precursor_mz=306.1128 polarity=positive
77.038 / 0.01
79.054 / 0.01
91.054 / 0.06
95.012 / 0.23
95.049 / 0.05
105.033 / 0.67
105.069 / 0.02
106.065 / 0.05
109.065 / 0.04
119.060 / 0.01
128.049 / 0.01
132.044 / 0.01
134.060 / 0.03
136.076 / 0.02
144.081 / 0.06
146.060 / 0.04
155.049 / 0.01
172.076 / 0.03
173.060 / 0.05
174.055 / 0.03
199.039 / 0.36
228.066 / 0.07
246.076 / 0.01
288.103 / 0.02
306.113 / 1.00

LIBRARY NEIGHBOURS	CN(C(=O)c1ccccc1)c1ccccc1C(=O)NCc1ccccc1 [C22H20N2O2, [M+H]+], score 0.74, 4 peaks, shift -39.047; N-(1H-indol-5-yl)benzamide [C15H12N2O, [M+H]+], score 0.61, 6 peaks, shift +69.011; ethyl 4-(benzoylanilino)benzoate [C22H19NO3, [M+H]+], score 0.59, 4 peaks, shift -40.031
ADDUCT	[M+H]+
CANDIDATE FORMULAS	C19H15NO3 (+1.1 ppm), C11H16F5NO3 (+1.6 ppm), C9H13F2N7O3 (+2.4 ppm), C16H16FNO4 (-2.7 ppm), C7H18F2N5O4P (-3.0 ppm); 22 CHNOPSFCl formulas within 5 ppm
FORMULA	C19H15NO3
NEUTRAL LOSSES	C6H6 (benzene) to 228.066
DIAGNOSTIC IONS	105.033 = benzoyl
SMILES	Cc1cccc(NC(=O)c2ccc(C(=O)c3ccccc3)o2)c1
INSTRUMENT	Orbitrap ID-X
COLLISION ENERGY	NCE 20/45/60 merged
